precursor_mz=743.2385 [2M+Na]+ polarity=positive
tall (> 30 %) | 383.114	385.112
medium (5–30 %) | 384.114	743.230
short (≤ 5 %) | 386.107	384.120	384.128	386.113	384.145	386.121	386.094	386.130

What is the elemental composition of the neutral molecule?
C19H21ClN2O3
Instrument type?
Bruker timsTOF Pro 2
Collision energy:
20 eV
CCS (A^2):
258.8
